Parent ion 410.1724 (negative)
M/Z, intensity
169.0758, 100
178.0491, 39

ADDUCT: [M+HCOO]-
FORMULA: C21H23N3O3
PRECURSOR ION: C22H24N3O5-
SMILES: COC(=O)c1cc(CNC(C)c2ncc(-c3ccccc3)[nH]2)ccc1OC
INSTRUMENT: Orbitrap ID-X
COLLISION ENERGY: 60% (normalized)
